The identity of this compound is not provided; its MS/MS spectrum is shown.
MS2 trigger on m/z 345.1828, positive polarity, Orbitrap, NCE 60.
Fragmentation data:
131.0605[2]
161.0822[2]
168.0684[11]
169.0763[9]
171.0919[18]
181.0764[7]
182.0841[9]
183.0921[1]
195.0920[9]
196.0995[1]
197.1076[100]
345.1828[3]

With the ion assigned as [M+H]+, the free molecule has mass 345.1828 - 1.0073 = 344.1755.
With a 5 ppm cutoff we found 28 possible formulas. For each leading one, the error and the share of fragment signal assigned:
C17H21FN6O -1.6 ppm, 100%
C20H20N6 +1.7 ppm, 100%
C9H23ClF2N10 -2.5 ppm, 80%
C19H25ClN4 -3.6 ppm, 100%
C14H22F2N6O2 -5.0 ppm, 15%
Tie-break: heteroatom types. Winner C20H20N6 (+1.7 ppm, RDBE 14); runner-up C19H25ClN4 needs more element kinds.
Formulas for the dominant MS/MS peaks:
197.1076 C13H13N2+, loss of C7H8N4
195.0920 C13H11N2+, loss of C7H10N4
182.0841 C12H10N2+, loss of C8H11N4
181.0764 C12H9N2+, loss of C8H12N4
171.0919 C11H11N2+, loss of C9H10N4
169.0763 C11H9N2+, loss of C9H12N4
168.0684 C11H8N2+, loss of C9H13N4
Product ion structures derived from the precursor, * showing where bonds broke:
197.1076 *CCC(CC*)c1ccc2cccnc2n1
195.0920 *CCC(CC*)c1ccc2cccnc2n1
The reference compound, Cn1c(N2CCC(c3ccc4cccnc4n3)CC2)nc2cccnc21, has the formula C20H20N6.
